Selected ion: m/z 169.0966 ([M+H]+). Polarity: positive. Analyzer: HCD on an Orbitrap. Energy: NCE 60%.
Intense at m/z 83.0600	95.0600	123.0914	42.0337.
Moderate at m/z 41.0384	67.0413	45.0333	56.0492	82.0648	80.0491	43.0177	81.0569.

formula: C8H12N2O2
smiles: CCC(C(=O)O)n1nccc1C
name: 2-(5-methyl-1H-pyrazol-1-yl)butanoic acid
